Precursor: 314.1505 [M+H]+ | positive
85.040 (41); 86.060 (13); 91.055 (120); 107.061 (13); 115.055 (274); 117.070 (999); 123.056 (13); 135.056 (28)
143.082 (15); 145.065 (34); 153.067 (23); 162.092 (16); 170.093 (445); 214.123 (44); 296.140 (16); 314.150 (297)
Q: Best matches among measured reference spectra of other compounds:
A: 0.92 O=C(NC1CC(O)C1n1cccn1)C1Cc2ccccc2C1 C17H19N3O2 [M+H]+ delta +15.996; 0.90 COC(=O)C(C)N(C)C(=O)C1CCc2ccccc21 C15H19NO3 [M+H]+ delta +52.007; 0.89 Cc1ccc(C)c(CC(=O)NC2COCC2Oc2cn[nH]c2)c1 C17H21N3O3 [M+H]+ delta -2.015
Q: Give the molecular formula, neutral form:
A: C17H19N3O3
Q: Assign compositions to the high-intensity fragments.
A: 170.093 C7H12N3O2+; 117.070 C9H9+; 115.055 C9H7+
Q: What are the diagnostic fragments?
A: 91.055 = benzyl/tropylium
Q: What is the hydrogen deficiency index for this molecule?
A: 10
Q: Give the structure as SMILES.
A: O=C(NC1COCC1Oc1cn[nH]c1)C1Cc2ccccc2C1
Q: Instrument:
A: Bruker timsTOF Pro 2
Q: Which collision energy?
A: 20/40/60 eV combined
Q: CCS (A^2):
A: 169.5
